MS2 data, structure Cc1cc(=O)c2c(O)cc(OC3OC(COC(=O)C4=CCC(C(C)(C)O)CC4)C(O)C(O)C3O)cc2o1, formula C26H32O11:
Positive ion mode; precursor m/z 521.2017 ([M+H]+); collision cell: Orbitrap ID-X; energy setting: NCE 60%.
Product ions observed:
mz = [79.0540,93.0697,121.1011,149.0962,193.0499]
intensity = [2,7,5,6,100]
